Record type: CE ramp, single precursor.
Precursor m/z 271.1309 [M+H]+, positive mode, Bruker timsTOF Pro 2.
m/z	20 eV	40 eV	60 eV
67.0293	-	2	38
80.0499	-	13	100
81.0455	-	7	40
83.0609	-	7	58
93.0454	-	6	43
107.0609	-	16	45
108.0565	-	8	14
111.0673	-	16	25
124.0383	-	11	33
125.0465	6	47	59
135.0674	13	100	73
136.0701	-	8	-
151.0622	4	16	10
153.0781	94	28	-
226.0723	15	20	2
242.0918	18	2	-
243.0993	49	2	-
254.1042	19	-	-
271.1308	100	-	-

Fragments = 254.1042 C13H12N5O+; 243.0993 C11H11N6O+; 242.0918 C11H10N6O+; 226.0723 C11H8N5O+; 111.0673 C4H7N4+; 108.0565 C5H6N3+; 93.0454 C5H5N2+; 67.0293 C3H3N2+
Formula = C13H14N6O
Smiles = n1c(-c2ccccc2)noc1-c1c(NCC)n[nH]c1N
Name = N3-ethyl-4-(3-phenyl-1,2,4-oxadiazol-5-yl)-1H-pyrazole-3,5-diamine
